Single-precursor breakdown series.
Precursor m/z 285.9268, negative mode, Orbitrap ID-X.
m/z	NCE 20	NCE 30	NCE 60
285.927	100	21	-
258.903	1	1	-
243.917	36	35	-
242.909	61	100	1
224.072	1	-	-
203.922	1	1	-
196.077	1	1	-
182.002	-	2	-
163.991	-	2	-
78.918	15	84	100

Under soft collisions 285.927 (C10H6BrClNO2-) leads; under hard collisions 78.918 (Br-) leads.
1. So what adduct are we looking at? [M-H]-
2. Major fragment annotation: 243.917 C8H4BrClNO-, 242.909 C8H3BrClNO-, 78.918 Br-
3. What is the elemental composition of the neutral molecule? C10H7BrClNO2
4. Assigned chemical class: Indoles
5. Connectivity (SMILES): CC(=O)Oc1c[nH]c2ccc(Br)c(Cl)c12
6. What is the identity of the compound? 5-Bromo-4-chloro-3-indolyl acetate
